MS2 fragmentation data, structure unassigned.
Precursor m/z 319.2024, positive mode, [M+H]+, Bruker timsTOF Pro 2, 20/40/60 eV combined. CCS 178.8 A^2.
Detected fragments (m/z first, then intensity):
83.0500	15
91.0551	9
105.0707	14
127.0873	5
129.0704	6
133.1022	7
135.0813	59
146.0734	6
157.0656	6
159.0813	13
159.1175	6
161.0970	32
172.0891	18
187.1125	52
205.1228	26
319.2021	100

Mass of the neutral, [M+H]+ basis: 319.2024 - 1.0073 = 318.1951 Da
Q: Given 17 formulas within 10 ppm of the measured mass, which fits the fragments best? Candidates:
C18H26N2O3 +2.5 ppm, 94%
C8H24F2N8O3 +3.7 ppm, 49%
C12H27N6O2P +5.7 ppm, 72%
C11H23FN8O2 +7.3 ppm, 74%
C18H26N2O3 (+2.5 ppm, RDBE 7) gives the best fit to the product ions.
Breaking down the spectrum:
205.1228 C13H17O2+, loss of C5H10N2O
187.1125 C13H15O+, loss of C5H12N2O2
172.0891 C12H12O+, loss of C6H15N2O2
161.0970 C11H13O+, loss of C7H14N2O2
159.0813 C11H11O+, loss of C7H16N2O2
135.0813 C9H11O+, loss of C9H16N2O2
105.0707 C8H9+, loss of C10H18N2O3
91.0551 C7H7+, loss of C11H20N2O3; benzyl/tropylium
83.0500 C5H7O+, loss of C13H20N2O2
Substructure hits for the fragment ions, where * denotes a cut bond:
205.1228 *Cc1ccc(C)cc1OCC1CCOC1
135.0813 *COc1cc(C)ccc1C*
105.0707 *Cc1ccc(C)cc1*
91.0551 *c1ccc(C)cc1*
Identified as Cc1ccc(CNC(=O)C2CCNC2)c(OCC2CCOC2)c1 (molecular formula C18H26N2O3).
